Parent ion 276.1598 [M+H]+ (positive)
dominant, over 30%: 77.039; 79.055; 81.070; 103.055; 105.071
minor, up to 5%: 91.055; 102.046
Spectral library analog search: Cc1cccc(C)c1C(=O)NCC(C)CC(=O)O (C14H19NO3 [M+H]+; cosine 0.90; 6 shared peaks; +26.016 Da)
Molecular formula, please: C16H21NO3
Proposed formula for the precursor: C16H22NO3+
Structure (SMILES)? O=C(O)C1CCC(C(=O)NCCc2ccccc2)CC1
Instrument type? Bruker timsTOF Pro 2
Which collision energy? 60 eV
CCS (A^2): 168.1
